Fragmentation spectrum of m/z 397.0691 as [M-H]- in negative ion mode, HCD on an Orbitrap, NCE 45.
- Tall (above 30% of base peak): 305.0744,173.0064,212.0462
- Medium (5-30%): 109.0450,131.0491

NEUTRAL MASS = 398.0770
CANDIDATE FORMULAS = C13H20Cl2N4O6 (+1.0 ppm), C17H19FN2O4S2 (-1.6 ppm), C15H19ClF3N2O3P (-2.5 ppm); 114 CHNOPSFCl formulas within 5 ppm
FORMULA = C17H19FN2O4S2
SMILES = Cc1ccc(N2CCCS2(=O)=O)cc1NS(=O)(=O)c1ccc(F)cc1C
